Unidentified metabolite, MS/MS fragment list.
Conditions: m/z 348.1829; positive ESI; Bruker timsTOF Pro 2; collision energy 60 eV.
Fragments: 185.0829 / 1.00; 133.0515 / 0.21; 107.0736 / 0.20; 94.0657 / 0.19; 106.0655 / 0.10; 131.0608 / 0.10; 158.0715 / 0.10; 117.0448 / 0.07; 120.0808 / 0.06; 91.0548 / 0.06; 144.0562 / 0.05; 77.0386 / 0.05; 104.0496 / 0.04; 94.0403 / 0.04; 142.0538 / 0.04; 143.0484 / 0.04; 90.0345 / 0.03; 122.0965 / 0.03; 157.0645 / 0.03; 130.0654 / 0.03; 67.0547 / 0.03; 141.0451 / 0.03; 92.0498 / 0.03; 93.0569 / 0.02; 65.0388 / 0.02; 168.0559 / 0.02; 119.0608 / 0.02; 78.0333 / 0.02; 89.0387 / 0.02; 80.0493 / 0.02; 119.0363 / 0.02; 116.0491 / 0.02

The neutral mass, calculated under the [M+H]+ assumption, is 348.1829 - 1.0073 = 347.1756 Da.
A 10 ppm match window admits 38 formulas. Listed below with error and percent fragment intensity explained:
C17H22FN5O2 -0.4 ppm, 100%
C18H26N3O2P -1.8 ppm, 92%
C19H26ClN3O -2.4 ppm, 92%
C20H21N5O +2.9 ppm, 100%
C17H25N5OS -6.8 ppm, 100%
Rather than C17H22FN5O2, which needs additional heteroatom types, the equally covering C20H21N5O is selected (+2.9 ppm, RDBE 13).
Interpreting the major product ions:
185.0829 C10H9N4+, loss of C10H13NO
158.0715 C9H8N3+, loss of C11H14N2O
131.0608 C8H7N2+, loss of C12H15N3O
107.0736 C7H9N+, loss of C13H13N4O
106.0655 C7H8N+, loss of C13H14N4O
Here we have 3-{3-cyano-5,7-dimethylpyrazolo[1,5-a]pyrimidin-6-yl}-N-methyl-N-(4-methylphenyl)propanamide, C20H21N5O, whose SMILES is Cc1ccc(N(C)C(=O)CCc2c(C)nc3c(C#N)cnn3c2C)cc1.
